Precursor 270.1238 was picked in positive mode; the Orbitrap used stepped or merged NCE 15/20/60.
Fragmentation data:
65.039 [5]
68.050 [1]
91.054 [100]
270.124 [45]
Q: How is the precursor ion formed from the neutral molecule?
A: [M+H]+
Q: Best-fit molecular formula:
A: C15H15N3O2
Q: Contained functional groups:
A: amide; benzene ring; pyrimidine
Q: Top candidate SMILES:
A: C1CC1c1nc(C(=O)NCc2ccccc2)cc(=O)[nH]1
